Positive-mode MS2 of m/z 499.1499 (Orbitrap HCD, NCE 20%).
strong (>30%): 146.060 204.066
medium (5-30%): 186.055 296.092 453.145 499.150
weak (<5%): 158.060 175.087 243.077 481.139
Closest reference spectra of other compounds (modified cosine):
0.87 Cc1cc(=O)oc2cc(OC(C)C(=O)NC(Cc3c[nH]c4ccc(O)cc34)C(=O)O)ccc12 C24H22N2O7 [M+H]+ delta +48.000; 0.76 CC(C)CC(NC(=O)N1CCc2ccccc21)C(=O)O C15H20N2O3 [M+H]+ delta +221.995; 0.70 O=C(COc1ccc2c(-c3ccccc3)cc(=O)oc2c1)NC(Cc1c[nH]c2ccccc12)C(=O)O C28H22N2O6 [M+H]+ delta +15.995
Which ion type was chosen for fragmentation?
[M+H]+
Candidate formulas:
C28H22N2O7 (-0.2 ppm), C19H24FN6O7P (-0.4 ppm), C15H27ClN8O7S (+2.9 ppm), C20H29ClF2N2O6S (+4.7 ppm); 226 CHNOPSFCl formulas within 5 ppm
Assigned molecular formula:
C28H22N2O7
Compound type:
Phenylpropanoids and polyketides > Neoflavonoids > Neoflavones
Predicted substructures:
carboxylic acid; amide; phenol; benzene ring; indole
Enter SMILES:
c1c(-c2ccccc2)c2ccc(OCC(=O)NC(Cc3c[nH]c4ccc(O)cc34)C(=O)O)cc2oc1=O
Known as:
EiM07-29406
